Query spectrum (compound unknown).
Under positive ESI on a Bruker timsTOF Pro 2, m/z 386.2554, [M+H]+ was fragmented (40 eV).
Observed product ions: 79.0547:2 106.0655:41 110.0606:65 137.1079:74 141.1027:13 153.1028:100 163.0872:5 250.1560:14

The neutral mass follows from [M+H]+ as 386.2554 - 1.0073 = 385.2481 Da.
formula_candidates=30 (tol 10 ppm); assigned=C21H31N5O2; error=+0.9 ppm; rdbe=9
Observed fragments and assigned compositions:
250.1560 C13H20N3O2+, loss of C8H12N2
153.1028 C8H13N2O+, loss of C13H19N3O
137.1079 C8H13N2+, loss of C13H19N3O2
110.0606 C6H8NO+, loss of C15H24N4O
106.0655 C7H8N+, loss of C14H24N4O2
Which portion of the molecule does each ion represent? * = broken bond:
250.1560 *C(=O)NCC1CCN(Cc2nc(C)c(C)o2)CC1
137.1079 *N(C)Cc1ccc(C)cn1
110.0606 *Cc1nc(C)c(C)o1
106.0655 *Cc1ccc(C)cn1
Conclusion: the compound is Cc1ccc(CN(C)C(=O)NCC2CCN(Cc3nc(C)c(C)o3)CC2)nc1, formula C21H31N5O2.
